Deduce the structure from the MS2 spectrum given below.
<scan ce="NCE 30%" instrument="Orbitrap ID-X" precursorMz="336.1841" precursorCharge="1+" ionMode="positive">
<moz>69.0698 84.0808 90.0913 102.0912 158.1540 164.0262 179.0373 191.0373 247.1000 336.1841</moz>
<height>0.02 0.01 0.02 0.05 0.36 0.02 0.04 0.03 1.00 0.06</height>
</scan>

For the [M+H]+ case the neutral comes to 336.1841 - 1.0073 = 335.1768 Da.
formula_candidates=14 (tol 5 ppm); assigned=C18H26ClN3O; error=+1.1 ppm; rdbe=7
Formulas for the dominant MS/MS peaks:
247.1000 C14H16ClN2+, loss of C4H11NO
179.0373 C9H8ClN2+, loss of C9H19NO
158.1540 C9H20NO+, loss of C9H7ClN2
102.0912 C5H12NO+, loss of C13H15ClN2
Putative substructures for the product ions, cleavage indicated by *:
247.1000 *CCCC(C)Nc1ccnc2cc(Cl)ccc12
179.0373 *Nc1ccnc2cc(Cl)ccc12
158.1540 *C(C)CCCN(CC)CCO
102.0912 *CN(CC)CCO
Assigned: Hydroxychloroquine / C18H26ClN3O / CCN(CCO)CCCC(C)Nc1ccnc2cc(Cl)ccc12
